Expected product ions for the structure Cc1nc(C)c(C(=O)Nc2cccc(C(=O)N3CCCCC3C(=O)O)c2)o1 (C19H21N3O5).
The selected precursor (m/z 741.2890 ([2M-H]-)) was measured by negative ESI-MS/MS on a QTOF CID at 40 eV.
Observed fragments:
+++, > 30 %: m/z 370.1407
++, 5–30 %: m/z 326.1507
+, ≤ 5 %: m/z 324.1343
CCS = 259.5
